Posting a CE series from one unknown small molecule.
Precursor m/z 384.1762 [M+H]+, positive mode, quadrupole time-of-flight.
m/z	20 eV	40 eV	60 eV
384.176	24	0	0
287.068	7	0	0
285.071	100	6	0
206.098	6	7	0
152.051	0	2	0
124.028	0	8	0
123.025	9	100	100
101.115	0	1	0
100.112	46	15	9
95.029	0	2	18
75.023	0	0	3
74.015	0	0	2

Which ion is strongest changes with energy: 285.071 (C12H14FN2O3S+) at the low end, 123.025 (C7H4FO+) at the high end.
FRAGMENTS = 285.071 C12H14FN2O3S+; 123.025 C7H4FO+; 100.112 C6H14N+; 95.029 C6H4F+
FORMULA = C18H26FN3O3S
SMILES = C(=O)(c1ccccc1F)N1CCC(NS(=O)(=O)N2CCCC(C)C2)CC1
